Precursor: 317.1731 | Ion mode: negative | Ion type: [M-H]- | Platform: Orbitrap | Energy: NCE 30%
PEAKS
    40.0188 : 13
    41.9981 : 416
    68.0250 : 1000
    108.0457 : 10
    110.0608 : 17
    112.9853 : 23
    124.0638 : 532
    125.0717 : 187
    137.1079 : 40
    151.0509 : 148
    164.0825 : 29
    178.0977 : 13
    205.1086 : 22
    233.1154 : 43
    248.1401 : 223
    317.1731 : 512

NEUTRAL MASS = 318.1804
PRECURSOR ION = C15H21N6O2-
FORMULA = C15H22N6O2
GROUPS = urea, piperidine
SMILES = CC(C)c1cc(NC(=O)N2CCC(Cn3ccnn3)CC2)no1
